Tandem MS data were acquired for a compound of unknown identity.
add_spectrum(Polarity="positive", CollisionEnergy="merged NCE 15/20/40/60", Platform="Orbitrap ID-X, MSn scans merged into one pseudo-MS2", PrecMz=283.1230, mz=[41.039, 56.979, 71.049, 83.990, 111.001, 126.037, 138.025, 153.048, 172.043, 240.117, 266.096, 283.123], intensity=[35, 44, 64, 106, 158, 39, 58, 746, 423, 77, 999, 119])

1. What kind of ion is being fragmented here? [M+H]+
2. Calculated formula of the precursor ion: C12H19N4O2S+
3. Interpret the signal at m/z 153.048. C7H9N2S+
4. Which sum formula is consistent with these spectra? C12H18N4O2S
5. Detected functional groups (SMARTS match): amide; urea; pyrrolidine; thiazole
6. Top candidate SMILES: CC(C)c1nc(C(=O)NC2CCN(C(N)=O)C2)cs1
